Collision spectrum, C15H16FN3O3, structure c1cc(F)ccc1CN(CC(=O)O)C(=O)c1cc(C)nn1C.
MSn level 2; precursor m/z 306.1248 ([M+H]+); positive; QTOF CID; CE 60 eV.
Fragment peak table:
109.0457	100
83.0301	24
81.0459	11
123.0560	11
95.0610	5
96.0692	5
97.0765	3
152.0829	3
